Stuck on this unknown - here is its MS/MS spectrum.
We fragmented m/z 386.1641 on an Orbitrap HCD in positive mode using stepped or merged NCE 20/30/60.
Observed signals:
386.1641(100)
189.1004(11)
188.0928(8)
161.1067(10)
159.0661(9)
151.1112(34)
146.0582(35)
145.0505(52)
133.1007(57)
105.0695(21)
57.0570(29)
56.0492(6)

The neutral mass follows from [M+H]+ as 386.1641 - 1.0073 = 385.1568 Da.
Of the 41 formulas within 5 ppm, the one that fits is C19H23N5O2S (-1.1 ppm, RDBE 11).
Assign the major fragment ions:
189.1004 C9H11N5+, loss of C10H13O2S
188.0928 C9H10N5+, loss of C10H14O2S
159.0661 C8H7N4+, loss of C11H17NO2S
146.0582 C7H6N4+, loss of C12H18NO2S
145.0505 C7H5N4+, loss of C12H19NO2S
133.1007 C10H13+, loss of C9H11N5O2S
57.0570 C3H7N+, loss of C16H17N4O2S
56.0492 C3H6N+, loss of C16H18N4O2S
Assigned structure Cc1cc(C)c(C)c(S(=O)(=O)N(C)C2CN(c3nccnc3C#N)C2)c1C; molecular formula C19H23N5O2S.
